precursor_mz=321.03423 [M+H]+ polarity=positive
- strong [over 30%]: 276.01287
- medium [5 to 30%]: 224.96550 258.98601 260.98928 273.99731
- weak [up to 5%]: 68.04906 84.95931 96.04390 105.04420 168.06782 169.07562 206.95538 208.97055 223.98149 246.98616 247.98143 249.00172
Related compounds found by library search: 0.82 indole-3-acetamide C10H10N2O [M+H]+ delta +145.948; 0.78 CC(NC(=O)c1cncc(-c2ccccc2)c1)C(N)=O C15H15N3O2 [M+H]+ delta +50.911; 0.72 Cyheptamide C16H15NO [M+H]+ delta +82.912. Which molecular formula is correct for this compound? C13H13BrN4O. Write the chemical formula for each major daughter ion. 276.01287 C12H11BrN3+, 273.99731 C12H9BrN3+, 258.98601 C12H8BrN2+, 246.98616 C11H8BrN2+. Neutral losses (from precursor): CH3NO (formamide (or NH3 + CO)) to 276.01287. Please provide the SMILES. NC(=O)C1CCCN1c1ncc2cc(Br)ccc2n1. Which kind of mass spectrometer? Orbitrap ID-X. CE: 60% (normalized).
